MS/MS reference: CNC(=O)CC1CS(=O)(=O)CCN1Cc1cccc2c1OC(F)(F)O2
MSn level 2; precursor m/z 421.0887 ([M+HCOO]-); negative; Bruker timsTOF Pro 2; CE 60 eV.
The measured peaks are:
159.065:23 144.041:32 119.016:38 118.029:19 91.031:21 91.019:100 78.986:94 63.962:20
CCS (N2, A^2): 189.4
